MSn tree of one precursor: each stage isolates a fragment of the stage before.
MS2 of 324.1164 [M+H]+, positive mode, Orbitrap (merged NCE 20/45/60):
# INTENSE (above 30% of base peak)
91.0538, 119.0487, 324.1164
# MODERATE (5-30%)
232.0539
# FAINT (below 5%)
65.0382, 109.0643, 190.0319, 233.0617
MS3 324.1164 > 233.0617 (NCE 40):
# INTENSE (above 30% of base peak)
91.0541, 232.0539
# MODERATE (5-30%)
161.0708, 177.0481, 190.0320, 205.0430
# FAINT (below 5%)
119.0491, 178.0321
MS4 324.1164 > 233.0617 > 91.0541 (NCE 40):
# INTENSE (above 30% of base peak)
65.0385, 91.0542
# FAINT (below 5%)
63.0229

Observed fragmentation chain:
C18H18N3OS+ -(C7H7)-> C11H11N3OS+ -(C4H4N3OS)-> C7H7+
Question: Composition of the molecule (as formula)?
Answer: C18H17N3OS
Question: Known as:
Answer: [4-amino-2-(benzylamino)-1,3-thiazol-5-yl](4-methylphenyl)methanone
Question: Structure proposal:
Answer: Cc1ccc(C(=O)c2sc(NCc3ccccc3)nc2N)cc1
